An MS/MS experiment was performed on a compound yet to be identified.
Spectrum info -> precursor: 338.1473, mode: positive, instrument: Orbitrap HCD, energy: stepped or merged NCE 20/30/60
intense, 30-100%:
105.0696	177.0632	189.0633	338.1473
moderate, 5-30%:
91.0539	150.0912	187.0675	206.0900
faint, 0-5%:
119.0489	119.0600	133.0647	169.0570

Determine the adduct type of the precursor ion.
[M+H]+
Exact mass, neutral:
337.1402
Q: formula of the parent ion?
C17H19F3N3O+
Determine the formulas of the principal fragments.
189.0633 C8H8F3N2+, 177.0632 C7H8F3N2+, 105.0696 C8H9+
Give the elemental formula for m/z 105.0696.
C8H9+
To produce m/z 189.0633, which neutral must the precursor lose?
C9H11NO
Notable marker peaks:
91.0539 = benzyl/tropylium
Formula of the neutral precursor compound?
C17H18F3N3O
Degrees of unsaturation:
9
Does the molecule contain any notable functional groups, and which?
amide; benzene ring; pyrimidine; trifluoromethyl
SMILES:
Cc1cc(C(F)(F)F)nc(CCNC(=O)CCc2ccccc2)n1
